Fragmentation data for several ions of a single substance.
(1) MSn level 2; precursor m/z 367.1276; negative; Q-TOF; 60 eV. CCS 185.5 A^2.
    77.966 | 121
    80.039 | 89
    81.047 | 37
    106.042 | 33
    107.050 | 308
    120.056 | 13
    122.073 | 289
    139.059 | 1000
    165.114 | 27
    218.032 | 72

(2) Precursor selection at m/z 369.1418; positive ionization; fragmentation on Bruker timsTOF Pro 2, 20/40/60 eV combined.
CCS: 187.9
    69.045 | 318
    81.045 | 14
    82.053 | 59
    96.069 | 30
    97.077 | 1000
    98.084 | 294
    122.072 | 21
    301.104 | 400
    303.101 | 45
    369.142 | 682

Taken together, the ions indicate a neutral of 368.1349 from 367.1276 as [M-H]-; 368.1345 from 369.1418 as [M+H]+.
Formula	C16H24N4O2S2
Fragments	from the [M+H]+ precursor, 301.104 C13H21N2O2S2+; 98.084 C5H10N2+; 97.077 C5H9N2+; 82.053 C4H6N2+; 69.045 C3H5N2+
Smiles	CN1CCN(S(=O)(=O)c2ccc(C(C)(C)C)s2)CC1c1ncc[nH]1
